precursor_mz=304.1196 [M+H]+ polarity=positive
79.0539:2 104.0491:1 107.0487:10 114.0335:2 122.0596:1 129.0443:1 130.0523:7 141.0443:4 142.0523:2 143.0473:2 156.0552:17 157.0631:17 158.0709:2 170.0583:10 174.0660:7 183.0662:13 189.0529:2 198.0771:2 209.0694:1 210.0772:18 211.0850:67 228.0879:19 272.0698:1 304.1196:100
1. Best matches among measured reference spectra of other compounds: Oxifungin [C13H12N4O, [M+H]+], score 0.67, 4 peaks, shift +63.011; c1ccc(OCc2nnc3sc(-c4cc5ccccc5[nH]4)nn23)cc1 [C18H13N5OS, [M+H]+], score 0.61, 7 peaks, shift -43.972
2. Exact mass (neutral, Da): 303.1120
3. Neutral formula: C17H13N5O
4. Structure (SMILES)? c1ccc(OCc2nc3nccc(-c4cccnc4)n3n2)cc1
5. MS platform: Orbitrap ID-X
6. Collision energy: stepped or merged NCE 20/45/60
